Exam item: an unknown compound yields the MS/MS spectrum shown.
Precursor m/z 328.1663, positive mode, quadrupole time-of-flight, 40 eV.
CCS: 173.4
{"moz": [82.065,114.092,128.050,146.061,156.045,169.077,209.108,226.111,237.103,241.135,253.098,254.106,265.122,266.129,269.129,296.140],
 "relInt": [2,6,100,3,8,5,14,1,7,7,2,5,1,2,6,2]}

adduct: [M+H]+
formula: C18H21N3O3
groups: amide; methoxy; benzene ring; pyridine; pyrrolidine
smiles: O=C(c1ccc2ccccc2n1)N1CCCC1(COC)C(=O)NC
